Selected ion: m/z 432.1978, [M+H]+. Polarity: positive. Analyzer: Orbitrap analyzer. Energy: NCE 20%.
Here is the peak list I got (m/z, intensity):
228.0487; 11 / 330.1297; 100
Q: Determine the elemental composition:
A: C24H27F2NO4
Q: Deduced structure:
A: c1c(C2C(C(=O)OCC3CCCO3)=C(C)NC3=C2C(=O)CC(C)(C)C3)ccc(F)c1F
